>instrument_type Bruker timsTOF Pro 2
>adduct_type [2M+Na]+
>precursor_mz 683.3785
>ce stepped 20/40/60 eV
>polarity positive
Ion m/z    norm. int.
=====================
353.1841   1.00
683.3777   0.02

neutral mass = 330.1943
formula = C19H26N2O3
fragments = 353.1841 C19H26N2NaO3+
rdbe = 8
